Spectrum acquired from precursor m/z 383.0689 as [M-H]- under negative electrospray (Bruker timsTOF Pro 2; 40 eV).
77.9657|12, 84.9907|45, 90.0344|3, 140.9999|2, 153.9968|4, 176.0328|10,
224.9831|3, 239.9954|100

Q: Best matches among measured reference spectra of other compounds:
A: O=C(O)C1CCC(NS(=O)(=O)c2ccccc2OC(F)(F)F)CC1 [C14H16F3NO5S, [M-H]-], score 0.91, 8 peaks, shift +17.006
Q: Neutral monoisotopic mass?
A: 384.0755
Q: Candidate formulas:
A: C17H15F3N2O3S (+1.6 ppm), C16H26Cl2O2S2 (+2.7 ppm), C8H23ClFN6O2PS2 (+7.2 ppm); 198 CHNOPSFCl formulas within 10 ppm
Q: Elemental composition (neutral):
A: C17H15F3N2O3S
Q: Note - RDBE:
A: 10
Q: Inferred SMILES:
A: O=S(=O)(NCCc1c[nH]c2ccccc12)c1ccccc1OC(F)(F)F
